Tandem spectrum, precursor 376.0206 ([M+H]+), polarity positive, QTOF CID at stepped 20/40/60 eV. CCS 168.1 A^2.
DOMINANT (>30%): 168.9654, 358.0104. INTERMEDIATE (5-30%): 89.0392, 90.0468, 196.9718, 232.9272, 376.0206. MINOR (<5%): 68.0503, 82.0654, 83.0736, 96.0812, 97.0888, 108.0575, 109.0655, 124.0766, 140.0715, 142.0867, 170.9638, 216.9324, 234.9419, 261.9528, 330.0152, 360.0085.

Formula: C14H18BrNO4S
Smiles: Cc1ccc(Br)c(S(=O)(=O)N2CCCC(CC(=O)O)C2)c1
